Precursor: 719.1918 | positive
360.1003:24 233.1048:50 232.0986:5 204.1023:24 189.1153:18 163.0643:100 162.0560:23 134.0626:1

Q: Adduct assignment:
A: [2M+H]+
Q: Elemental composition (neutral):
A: C19H18ClNO4
Q: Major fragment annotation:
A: 360.1003 C19H19ClNO4+; 232.0986 C13H14NO3+; 204.1023 C12H14NO2+; 162.0560 C9H8NO2+
Q: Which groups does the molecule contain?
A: ester, lactam, benzene ring, aryl chloride
Q: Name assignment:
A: 2-oxo-1,2,3,4-tetrahydroquinolin-6-yl 2-(4-chlorophenoxy)-2-methylpropanoate
Q: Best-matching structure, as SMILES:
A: Clc1ccc(OC(C)(C)C(=O)Oc2ccc3c(c2)CCC(=O)N3)cc1
Q: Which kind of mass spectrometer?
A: Bruker timsTOF Pro 2
Q: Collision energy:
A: 60 eV
Q: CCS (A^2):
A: 288.7
